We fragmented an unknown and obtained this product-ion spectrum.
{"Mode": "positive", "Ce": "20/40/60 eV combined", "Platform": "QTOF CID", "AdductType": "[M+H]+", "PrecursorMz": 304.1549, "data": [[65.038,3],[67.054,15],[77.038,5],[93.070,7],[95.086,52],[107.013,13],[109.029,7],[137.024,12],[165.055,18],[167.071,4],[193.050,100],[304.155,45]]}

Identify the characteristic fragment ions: 77.038 = phenyl. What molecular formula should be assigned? C17H21NO4. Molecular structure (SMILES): COc1cc(C(=O)NC(C2CC2)C2CC2)cc2c1OCCO2.
